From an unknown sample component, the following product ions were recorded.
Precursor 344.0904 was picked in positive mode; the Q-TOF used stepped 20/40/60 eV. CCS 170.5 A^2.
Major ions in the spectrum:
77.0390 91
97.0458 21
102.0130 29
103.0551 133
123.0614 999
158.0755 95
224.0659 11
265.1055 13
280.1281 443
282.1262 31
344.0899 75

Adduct [M+H]+ -> M = 344.0904 - 1.0073 = 343.0831 Da
formula_candidates=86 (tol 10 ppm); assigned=C14H18FN3O2S2; error=+2.0 ppm; rdbe=7
Top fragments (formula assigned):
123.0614 C8H8F+, loss of C6H11N3O2S2
77.0390 C6H5+, loss of C8H14FN3O2S2; phenyl
Correct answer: Cc1ccc(CS(=O)(=O)Nc2nnc(C(C)(C)C)s2)cc1F with formula C14H18FN3O2S2
